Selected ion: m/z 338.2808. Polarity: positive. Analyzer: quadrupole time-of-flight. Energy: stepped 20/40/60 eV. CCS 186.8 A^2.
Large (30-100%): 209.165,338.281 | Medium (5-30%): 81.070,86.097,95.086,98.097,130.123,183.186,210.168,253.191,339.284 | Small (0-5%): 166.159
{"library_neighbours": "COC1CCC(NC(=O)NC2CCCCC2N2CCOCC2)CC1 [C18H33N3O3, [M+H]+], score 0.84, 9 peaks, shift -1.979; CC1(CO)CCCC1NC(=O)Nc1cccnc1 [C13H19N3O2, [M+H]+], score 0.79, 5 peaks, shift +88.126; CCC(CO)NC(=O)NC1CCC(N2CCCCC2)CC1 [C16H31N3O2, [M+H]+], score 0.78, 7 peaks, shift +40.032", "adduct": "[M+H]+", "neutral_mass": "337.2729", "candidate_formulas": "C16H36FN3O3 (-1.6 ppm), C19H35N3O2 (+1.8 ppm), C12H32FN9O (+6.3 ppm); 8 CHNOPSFCl formulas within 10 ppm", "formula": "C19H35N3O2", "fragments": "253.191 C14H25N2O2+; 209.165 C12H21N2O+; 95.086 C7H11+", "rdbe": "4", "groups": "alcohol; tertiary amine; urea; piperidine", "smiles": "O=C(NC1CCC(N2CCCCC2)CC1)NC1CCCCC1CO"}
